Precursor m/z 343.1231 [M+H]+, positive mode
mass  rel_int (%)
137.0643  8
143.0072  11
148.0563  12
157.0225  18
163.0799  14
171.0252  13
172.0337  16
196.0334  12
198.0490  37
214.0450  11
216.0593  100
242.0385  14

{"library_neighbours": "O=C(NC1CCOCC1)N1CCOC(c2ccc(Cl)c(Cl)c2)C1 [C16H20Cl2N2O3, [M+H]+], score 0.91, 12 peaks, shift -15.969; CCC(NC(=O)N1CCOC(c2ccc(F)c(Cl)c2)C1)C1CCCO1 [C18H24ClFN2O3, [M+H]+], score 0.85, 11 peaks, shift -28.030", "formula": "C16H20ClFN2O3", "smiles": "O=C(NCC1CCCO1)N1CCOC(c2ccc(F)c(Cl)c2)C1", "instrument": "Bruker timsTOF Pro 2", "collision_energy": "40 eV", "ccs": "181.6"}
